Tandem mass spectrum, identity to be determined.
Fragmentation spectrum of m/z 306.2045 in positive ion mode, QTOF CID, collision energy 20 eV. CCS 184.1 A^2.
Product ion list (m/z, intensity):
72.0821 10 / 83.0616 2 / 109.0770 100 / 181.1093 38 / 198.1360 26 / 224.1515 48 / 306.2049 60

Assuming [M+H]+, subtracting the adduct gives 306.2045 - 1.0073 = 305.1972 Da for the neutral.
Candidate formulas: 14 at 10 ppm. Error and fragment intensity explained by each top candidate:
C11H24FN7O2 -1.1 ppm, 57%
C14H23N7O +2.7 ppm, 96%
C12H28N5O2P -2.7 ppm, 57%
C14H31N3S2 +4.2 ppm, 39%
C11H27N7OS -8.4 ppm, 57%
Best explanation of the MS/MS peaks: C14H23N7O (+2.7 ppm, RDBE 7).
Fragments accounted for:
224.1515 C10H18N5O+, loss of C4H6N2
198.1360 C8H16N5O+, loss of C6H8N2
181.1093 C8H13N4O+, loss of C6H11N3
109.0770 C6H9N2+, loss of C8H15N5O
72.0821 C4H10N+, loss of C10H14N6O
Note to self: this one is CC(NC(=O)Nc1cnn(CCN(C)C)c1)c1cnn(C)c1, C14H23N7O.
